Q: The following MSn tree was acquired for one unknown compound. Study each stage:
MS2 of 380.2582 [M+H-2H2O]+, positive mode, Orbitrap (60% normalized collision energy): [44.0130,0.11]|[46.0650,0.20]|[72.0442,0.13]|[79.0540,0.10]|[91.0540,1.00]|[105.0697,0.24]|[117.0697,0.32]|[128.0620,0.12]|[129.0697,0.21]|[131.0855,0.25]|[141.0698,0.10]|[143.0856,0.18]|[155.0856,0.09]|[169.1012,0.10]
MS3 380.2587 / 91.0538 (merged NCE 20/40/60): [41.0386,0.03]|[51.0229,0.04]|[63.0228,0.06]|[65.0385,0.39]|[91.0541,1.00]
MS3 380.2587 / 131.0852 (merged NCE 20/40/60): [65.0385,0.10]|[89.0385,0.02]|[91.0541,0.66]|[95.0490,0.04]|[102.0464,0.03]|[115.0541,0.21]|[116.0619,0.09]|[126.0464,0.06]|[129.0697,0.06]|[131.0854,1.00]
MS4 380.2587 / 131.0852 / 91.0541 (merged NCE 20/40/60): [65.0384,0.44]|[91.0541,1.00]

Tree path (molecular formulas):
C25H34NO2+, minus C18H27NO2 gives C7H7+
C25H34NO2+, minus C15H23NO2 gives C10H11+, minus C3H4 gives C7H7+
FORMULA: C25H37NO4
SMILES: CCNC(=O)CCCC=CCC1C(O)CC(O)C1C=CC(O)CCc1ccccc1
NAME: Bimatoprost
